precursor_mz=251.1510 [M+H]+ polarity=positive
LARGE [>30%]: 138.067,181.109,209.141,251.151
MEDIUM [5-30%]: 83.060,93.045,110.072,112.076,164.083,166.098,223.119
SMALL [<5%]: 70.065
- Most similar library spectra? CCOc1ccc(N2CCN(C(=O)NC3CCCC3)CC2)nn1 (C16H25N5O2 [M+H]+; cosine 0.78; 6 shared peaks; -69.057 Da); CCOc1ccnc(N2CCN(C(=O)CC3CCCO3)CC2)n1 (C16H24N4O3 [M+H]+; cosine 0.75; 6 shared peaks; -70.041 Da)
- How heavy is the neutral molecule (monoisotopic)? 250.1430
- What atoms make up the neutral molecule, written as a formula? C12H18N4O2
- Precursor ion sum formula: C12H19N4O2+
- Give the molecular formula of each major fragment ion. 223.119 C10H15N4O2+; 209.141 C10H17N4O+; 181.109 C8H13N4O+; 166.098 C8H12N3O+; 138.067 C6H8N3O+; 112.076 C6H10NO+; 110.072 C5H8N3+; 83.060 C4H7N2+
- Proposed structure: CCOc1cncc(N2CCN(C(C)=O)CC2)n1
- Which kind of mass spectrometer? Bruker timsTOF Pro 2
- Energy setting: stepped 20/40/60 eV
- Collision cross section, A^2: 162.0
